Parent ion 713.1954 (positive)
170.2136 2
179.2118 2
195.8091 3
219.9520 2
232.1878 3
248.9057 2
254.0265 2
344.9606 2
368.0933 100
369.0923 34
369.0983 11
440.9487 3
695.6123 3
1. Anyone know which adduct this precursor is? [2M+Na]+
2. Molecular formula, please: C18H19NO4S
3. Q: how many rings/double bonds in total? 10
4. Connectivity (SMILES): O=C(Nc1ccccc1CS(=O)(=O)c1ccccc1)C1CCOC1
5. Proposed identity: N-{2-[(benzenesulfonyl)methyl]phenyl}oxolane-3-carboxamide
6. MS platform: Bruker timsTOF Pro 2
7. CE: 20/40/60 eV combined
8. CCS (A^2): 248.8
